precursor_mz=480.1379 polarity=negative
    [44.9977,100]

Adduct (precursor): [M+HCOO]-. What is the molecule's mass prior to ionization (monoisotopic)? 435.1394. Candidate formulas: C24H19F2N3O3 (+0.6 ppm), C26H23ClFNO2 (-1.0 ppm), C21H20F3N3O4 (-2.1 ppm), C21H26ClN3O3S (+3.1 ppm), C13H21F4N5O7 (+4.6 ppm); 102 CHNOPSFCl formulas within 5 ppm. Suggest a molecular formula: C24H19F2N3O3. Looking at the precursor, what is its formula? C25H20F2N3O5-. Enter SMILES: o1nc(C)c2c(C(=O)N3CCOC(c4cccc(F)c4)C3)cc(-c3ccc(F)cc3)nc12. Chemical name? 2-(3-fluorophenyl)-4-[6-(4-fluorophenyl)-3-methyl-[1,2]oxazolo[5,4-b]pyridine-4-carbonyl]morpholine. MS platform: Orbitrap ID-X. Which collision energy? NCE 60.
